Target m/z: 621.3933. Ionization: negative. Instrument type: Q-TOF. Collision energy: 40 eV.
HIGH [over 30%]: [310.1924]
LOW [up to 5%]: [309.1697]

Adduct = [2M-H]-
Formula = C19H25N3O
Smiles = O=C(Cc1ccn[nH]1)NC(CC1CCCCC1)c1ccccc1
